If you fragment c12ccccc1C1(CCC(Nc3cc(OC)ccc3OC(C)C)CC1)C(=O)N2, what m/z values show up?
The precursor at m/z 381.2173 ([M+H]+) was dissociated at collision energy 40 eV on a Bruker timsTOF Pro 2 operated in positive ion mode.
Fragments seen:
Mass|Relative|Ion
67.0544|111|C5H7+
95.0495|23|C6H7O+
122.0602|54|C7H8NO+
123.0444|337|C7H7O2+
125.0470|37|
130.0653|56|C9H8N+
132.0447|104|C8H6NO+
134.0604|400|C8H8NO+
138.0551|41|C7H8NO2+
139.0629|105|C7H9NO2+
140.0709|1000|C7H10NO2+
146.0603|234|C9H8NO+
156.0810|56|C11H10N+
158.0604|435|C10H8NO+
172.1124|79|C12H14N+
178.0869|21|C10H12NO2+
182.0965|66|C13H12N+
182.1175|101|C10H16NO2+
200.1073|491|C13H14NO+
Ion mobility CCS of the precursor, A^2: 194.4
